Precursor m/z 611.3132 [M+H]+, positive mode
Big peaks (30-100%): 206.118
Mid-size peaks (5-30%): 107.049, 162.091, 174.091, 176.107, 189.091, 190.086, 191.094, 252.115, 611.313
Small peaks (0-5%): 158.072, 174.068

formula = C37H42N2O6
diagnostic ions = 107.049 = hydroxybenzyl
rdbe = 18
smiles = COc1cc2c(cc1OC)C(Cc1ccc(O)c(Oc3cc4c(cc3OC)CCN(C)C4Cc3ccc(O)cc3)c1)N(C)CC2
name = Liensinine
main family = Nelumbonaceae
instrument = Orbitrap ID-X
collision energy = stepped or merged NCE 20/45/60
